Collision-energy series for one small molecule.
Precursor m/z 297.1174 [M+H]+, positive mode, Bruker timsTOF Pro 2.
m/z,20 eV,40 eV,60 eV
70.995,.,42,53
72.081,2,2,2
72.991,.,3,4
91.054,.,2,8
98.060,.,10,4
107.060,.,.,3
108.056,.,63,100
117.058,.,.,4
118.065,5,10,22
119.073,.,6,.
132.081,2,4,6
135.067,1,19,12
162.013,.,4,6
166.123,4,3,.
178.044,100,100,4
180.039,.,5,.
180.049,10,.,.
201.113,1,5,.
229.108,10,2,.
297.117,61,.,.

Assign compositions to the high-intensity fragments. 178.044 C8H8N3S+; 118.065 C8H8N+
Candidate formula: C16H16N4S
What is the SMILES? Cn1cc(-c2nc(CN3CCc4ccccc43)cs2)cn1
